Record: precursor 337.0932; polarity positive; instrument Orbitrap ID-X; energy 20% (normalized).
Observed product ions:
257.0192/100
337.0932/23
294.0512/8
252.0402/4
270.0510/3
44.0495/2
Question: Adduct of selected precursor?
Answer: [M+H]+
Question: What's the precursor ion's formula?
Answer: C15H15F2N4OS+
Question: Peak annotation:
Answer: 294.0512 C13H10F2N3OS+; 252.0402 C11H8F2N3S+
Question: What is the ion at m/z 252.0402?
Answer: C11H8F2N3S+
Question: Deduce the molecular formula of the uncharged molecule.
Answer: C15H14F2N4OS
Question: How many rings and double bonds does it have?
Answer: 10
Question: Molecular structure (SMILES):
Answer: CC(C#N)CN(C)C(=O)c1csc(Nc2cc(F)cc(F)c2)n1
